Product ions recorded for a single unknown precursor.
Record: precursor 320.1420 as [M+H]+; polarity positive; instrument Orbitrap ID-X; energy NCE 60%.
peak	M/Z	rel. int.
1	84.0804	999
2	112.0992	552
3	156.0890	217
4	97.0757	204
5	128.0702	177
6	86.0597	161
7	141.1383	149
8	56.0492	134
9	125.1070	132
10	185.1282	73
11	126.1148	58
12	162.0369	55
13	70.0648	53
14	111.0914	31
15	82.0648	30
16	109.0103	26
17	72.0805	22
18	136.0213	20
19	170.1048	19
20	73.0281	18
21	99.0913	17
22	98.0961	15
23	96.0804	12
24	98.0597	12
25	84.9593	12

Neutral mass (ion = [M+H]+): 320.1420 - 1.0073 = 319.1347 Da.
5 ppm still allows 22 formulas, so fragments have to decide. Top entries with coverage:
C13H19F2N3O4 +1.1 ppm, 96%
C16H21N3O2S -2.3 ppm, 100%
C9H18FN9OS +2.6 ppm, 87%
C16H18FN3O3 +4.7 ppm, 96%
Fragment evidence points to C16H21N3O2S; deviation -2.3 ppm, 8 rings plus double bonds.
The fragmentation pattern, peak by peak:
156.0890 C7H12N2O2+, loss of C9H10NS
141.1383 C8H17N2+, loss of C8H5NO2S
128.0702 C6H10NO2+, loss of C10H12N2S
112.0992 C6H12N2+, loss of C10H10NO2S
97.0757 C5H9N2+, loss of C11H13NO2S
86.0597 C4H8NO+, loss of C12H14N2OS
84.0804 C5H10N+, loss of C11H12N2O2S
Hence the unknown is CC(c1nc2ccccc2s1)N1CCN(CCC(=O)O)CC1, corresponding to C16H21N3O2S.
